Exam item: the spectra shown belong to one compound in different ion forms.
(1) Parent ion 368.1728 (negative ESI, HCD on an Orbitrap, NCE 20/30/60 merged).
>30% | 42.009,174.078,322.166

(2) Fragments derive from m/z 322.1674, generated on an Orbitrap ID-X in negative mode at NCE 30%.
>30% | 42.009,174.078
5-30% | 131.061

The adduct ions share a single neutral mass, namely 323.1746 from 368.1728 as [M+HCOO]-, 323.1747 from 322.1674 as [M-H]-.
Best-fit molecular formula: C18H21N5O. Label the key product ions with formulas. from the [M-H]- precursor, 174.078 C8H8N5-. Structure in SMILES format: Cc1ccc(-n2nnnc2NCC(O)c2cc(C)cc(C)c2)cc1.
